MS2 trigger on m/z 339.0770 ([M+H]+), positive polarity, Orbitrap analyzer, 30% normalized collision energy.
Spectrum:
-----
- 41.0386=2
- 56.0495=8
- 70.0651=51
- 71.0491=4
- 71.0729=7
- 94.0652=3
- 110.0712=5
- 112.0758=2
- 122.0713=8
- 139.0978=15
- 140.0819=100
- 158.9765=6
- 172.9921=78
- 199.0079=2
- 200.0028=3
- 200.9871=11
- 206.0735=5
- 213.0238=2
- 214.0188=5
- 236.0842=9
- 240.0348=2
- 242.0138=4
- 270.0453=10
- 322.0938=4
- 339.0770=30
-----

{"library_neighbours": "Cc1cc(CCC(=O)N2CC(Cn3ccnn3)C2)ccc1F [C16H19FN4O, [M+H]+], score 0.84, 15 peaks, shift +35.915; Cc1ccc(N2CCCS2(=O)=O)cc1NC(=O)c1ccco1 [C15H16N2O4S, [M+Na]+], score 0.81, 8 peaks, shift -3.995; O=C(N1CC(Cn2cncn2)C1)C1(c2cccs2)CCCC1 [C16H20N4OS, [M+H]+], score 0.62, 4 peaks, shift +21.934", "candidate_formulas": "C15H16Cl2N4O (-1.2 ppm), C14H20Cl2O5 (+2.8 ppm), C18H14ClF3O (+3.5 ppm); 56 CHNOPSFCl formulas within 5 ppm", "formula": "C15H16Cl2N4O", "precursor_ion": "C15H17Cl2N4O+", "fragments": "270.0453 C13H14Cl2NO+; 236.0842 C13H15ClNO+; 200.9871 C9H7Cl2O+; 172.9921 C8H7Cl2+; 139.0978 C6H11N4+; 122.0713 C6H8N3+; 70.0651 C4H8N+; 56.0495 C3H6N+", "rdbe": "9", "smiles": "O=C(CCc1c(Cl)cccc1Cl)N1CC(Cn2ccnn2)C1"}
